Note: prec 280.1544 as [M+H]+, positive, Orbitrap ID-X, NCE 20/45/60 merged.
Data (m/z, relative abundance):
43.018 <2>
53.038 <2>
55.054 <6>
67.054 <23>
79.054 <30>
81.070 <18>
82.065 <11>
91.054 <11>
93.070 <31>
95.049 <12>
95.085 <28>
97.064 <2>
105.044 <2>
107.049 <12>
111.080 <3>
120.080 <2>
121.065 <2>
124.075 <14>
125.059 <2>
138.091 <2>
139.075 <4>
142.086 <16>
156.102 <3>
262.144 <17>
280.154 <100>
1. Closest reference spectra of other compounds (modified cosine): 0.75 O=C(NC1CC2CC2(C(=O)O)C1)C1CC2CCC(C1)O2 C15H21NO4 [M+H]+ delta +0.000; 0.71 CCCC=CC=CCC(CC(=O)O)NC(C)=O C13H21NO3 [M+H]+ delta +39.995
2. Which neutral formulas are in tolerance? C15H21NO4 (+0.2 ppm), C8H21N7O2S (-2.2 ppm), C8H18F5N5 (-4.0 ppm); 8 CHNOPSFCl formulas within 5 ppm
3. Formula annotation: C15H21NO4
4. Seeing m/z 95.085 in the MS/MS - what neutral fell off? C8H11NO4
5. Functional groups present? carboxylic acid, amide
6. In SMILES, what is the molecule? O=C(NC1CC=CCC1C(=O)O)C1CCC2CC1CO2
